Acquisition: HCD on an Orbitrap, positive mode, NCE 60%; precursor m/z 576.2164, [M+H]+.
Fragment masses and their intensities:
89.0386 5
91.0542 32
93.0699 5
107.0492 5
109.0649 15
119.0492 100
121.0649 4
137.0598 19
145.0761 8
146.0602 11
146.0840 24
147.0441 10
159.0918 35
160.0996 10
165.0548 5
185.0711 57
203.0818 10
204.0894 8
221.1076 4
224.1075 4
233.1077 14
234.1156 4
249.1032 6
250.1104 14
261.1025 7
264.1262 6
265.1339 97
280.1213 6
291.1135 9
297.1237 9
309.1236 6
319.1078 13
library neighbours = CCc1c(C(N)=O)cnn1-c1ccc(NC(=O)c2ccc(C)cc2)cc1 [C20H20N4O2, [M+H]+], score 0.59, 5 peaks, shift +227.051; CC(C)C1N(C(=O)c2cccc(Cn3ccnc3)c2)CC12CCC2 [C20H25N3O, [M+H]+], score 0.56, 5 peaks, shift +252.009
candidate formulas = C31H33N3O6S (+0.2 ppm), C23H37N5O8S2 (+1.3 ppm), C28H34FN3O7S (-1.8 ppm); 267 CHNOPSFCl formulas within 5 ppm
formula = C31H33N3O6S
diagnostic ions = 91.0542 = benzyl/tropylium
name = zafirlukast
smiles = COc1cc(C(=O)NS(=O)(=O)c2ccccc2C)ccc1Cc1cn(C)c2ccc(NC(=O)OC3CCCC3)cc12
